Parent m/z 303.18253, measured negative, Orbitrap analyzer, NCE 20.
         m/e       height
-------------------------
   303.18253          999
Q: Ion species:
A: [M-H]-
Q: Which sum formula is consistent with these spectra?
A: C16H24N4O2
